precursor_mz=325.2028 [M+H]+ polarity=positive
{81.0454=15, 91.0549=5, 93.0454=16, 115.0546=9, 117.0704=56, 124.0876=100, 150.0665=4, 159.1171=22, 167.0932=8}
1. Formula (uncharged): C19H24N4O
2. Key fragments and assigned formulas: 159.1171 C12H15+; 124.0876 C6H10N3+; 117.0704 C9H9+; 93.0454 C5H5N2+; 81.0454 C4H5N2+
3. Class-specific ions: 91.0549 = benzyl/tropylium
4. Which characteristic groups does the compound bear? urea, benzene ring
5. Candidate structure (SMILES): CC1CCCc2ccccc2C1NC(=O)N(C)Cc1cnccn1
6. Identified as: 1-methyl-3-{6-methyl-6,7,8,9-tetrahydro-5H-benzo[7]annulen-5-yl}-1-[(pyrazin-2-yl)methyl]urea
7. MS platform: Bruker timsTOF Pro 2
8. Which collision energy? stepped 20/40/60 eV
9. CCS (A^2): 180.3
